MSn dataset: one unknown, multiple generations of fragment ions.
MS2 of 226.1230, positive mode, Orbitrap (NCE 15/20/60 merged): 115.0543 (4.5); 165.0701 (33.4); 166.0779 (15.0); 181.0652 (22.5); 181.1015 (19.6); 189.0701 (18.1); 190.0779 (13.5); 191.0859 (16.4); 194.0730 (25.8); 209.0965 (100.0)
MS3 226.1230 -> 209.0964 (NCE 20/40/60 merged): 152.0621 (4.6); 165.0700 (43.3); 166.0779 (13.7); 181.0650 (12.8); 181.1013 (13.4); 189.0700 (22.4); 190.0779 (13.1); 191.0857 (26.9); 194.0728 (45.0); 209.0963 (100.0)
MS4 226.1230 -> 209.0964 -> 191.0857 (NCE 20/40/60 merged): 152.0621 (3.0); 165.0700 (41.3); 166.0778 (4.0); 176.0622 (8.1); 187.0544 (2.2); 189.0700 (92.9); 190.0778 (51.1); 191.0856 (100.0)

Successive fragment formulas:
C15H16NO+ -(H3N)-> C15H13O+ -(H2O)-> C15H11+
adduct: [M+H]+
formula: C15H15NO
smiles: NC1CC1c1ccc(-c2cccc(O)c2)cc1
name: OG-L002
